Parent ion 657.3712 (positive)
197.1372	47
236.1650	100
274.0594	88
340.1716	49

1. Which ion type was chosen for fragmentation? [2M+Na]+
2. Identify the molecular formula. C15H25F2N3O2
3. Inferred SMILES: CC(C)(CNC(=O)N1CCCC1C(F)F)C(=O)N1CCCC1
4. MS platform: Bruker timsTOF Pro 2
5. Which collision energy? 60 eV
6. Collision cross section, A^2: 239.3
